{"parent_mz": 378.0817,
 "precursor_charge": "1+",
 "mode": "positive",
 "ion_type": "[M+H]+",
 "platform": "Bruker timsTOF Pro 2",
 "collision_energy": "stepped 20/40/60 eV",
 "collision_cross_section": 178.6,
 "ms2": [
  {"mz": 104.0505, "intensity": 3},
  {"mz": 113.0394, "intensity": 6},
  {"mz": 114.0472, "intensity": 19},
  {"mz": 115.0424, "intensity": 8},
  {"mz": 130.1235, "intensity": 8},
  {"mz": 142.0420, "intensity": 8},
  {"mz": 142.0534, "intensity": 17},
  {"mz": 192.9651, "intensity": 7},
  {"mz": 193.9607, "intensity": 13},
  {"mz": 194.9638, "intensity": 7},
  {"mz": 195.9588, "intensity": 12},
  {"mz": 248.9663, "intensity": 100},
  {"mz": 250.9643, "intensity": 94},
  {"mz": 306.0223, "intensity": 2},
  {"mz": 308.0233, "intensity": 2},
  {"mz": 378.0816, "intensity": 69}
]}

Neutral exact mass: 377.0739
Proposed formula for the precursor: C17H21BrN3O2+
Annotated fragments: 248.9663 C10H6BrN2O+, 142.0534 C9H6N2+, 130.1235 C7H16NO+
Which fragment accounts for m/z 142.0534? C9H6N2+
Assign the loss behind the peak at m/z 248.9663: C7H15NO
Composition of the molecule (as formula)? C17H20BrN3O2
RDBE: 9
Which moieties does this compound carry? amide; benzene ring; pyrazole; aryl bromide
Structure, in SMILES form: CCN(CC1CCOC1)C(=O)c1[nH]nc(-c2ccccc2)c1Br
